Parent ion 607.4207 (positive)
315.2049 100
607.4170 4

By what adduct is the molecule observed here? [2M+Na]+
Which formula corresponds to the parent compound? C17H28N2O2
Instrument: Bruker timsTOF Pro 2
CE: stepped 20/40/60 eV
CCS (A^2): 250.7
